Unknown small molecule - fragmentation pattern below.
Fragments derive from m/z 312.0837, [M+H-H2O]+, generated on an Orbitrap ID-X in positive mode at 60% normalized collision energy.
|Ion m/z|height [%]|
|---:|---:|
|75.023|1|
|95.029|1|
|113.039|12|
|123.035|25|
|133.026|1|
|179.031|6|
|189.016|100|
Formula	C15H14F3NO4
Smiles	CC(O)(CNC(=O)c1ccc(OC(F)(F)F)cc1)c1ccco1
